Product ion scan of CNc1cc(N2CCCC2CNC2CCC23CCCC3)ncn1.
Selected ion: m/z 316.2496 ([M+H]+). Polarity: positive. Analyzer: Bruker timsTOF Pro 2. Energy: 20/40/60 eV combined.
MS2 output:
81.045 79
137.083 50
163.098 90
164.119 21
191.130 999
208.156 38
316.250 454
